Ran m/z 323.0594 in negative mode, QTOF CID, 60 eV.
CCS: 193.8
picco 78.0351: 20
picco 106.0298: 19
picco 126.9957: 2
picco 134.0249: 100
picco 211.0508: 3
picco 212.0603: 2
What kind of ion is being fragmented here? [M-H]-. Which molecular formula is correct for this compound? C18H13ClN2O2. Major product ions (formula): 134.0249 C7H4NO2-; 106.0298 C6H4NO-; 78.0351 C5H4N-. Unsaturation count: 13. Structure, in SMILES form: c1(C(=O)Nc2ccc(Oc3ccccc3Cl)cc2)cccnc1. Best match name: N-[4-(2-chlorophenoxy)phenyl]pyridine-3-carboxamide.
